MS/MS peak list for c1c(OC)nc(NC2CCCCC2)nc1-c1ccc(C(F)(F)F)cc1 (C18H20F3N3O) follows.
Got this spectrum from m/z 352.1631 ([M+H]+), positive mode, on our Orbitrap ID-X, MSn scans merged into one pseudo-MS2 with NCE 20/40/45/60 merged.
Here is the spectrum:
m/z 352.1621=14% (C18H21F3N3O+), 270.0853=100% (C12H11F3N3O+), 268.1278=5%, 253.0587=5% (C12H8F3N2O+), 214.0478=54%, 172.0371=12%, 171.0418=16%, 151.0355=11%, 83.0240=12%, 57.0448=36%, 55.0542=7% (C4H7+), 44.0132=8%.
